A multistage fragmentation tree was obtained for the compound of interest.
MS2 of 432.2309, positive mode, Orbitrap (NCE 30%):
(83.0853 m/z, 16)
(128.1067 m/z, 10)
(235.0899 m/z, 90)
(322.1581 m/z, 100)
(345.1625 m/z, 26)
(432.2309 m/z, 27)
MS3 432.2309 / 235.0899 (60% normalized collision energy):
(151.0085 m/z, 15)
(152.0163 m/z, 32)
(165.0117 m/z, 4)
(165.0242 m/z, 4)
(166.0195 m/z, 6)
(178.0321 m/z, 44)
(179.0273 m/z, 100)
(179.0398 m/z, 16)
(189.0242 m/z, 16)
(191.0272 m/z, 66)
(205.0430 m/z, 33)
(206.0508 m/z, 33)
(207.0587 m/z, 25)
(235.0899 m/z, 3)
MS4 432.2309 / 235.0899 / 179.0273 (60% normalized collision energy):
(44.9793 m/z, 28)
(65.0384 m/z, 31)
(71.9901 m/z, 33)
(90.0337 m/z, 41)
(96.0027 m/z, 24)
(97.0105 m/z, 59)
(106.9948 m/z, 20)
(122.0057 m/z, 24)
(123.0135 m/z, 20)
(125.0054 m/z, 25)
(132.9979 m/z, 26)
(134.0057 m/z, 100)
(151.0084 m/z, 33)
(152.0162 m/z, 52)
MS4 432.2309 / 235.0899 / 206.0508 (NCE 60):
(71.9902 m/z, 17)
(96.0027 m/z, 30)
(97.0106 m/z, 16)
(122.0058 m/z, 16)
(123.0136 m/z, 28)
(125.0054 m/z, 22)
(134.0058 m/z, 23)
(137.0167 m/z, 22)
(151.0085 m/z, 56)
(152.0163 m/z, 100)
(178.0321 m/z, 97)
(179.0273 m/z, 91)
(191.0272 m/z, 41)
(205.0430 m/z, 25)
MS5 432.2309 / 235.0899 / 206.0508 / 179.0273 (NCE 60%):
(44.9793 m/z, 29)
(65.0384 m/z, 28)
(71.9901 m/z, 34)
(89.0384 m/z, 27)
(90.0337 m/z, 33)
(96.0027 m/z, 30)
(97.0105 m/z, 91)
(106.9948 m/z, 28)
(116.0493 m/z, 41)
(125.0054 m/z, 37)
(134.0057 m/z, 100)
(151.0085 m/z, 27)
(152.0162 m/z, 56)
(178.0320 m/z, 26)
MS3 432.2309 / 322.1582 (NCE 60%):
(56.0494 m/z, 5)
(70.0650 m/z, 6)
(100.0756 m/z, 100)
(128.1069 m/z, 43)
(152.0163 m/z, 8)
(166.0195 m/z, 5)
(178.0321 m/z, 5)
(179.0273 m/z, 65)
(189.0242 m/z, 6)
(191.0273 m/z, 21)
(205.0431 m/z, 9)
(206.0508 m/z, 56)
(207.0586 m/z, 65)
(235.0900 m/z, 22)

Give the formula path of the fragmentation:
C23H34N3O3S+, minus C11H19NO2 gives C12H15N2OS+, minus C4H8 gives C8H7N2OS+
C23H34N3O3S+, minus C11H19NO2 gives C12H15N2OS+, minus C2H5 gives C10H10N2OS+, minus C2H3 gives C8H7N2OS+
C23H34N3O3S+, minus C7H10O gives C16H24N3O2S+
{"adduct": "[M+H]+", "formula": "C23H33N3O3S", "smiles": "CCOc1cccc2sc(N(CCCN3CCOCC3)C(=O)C3CCCCC3)nc12"}
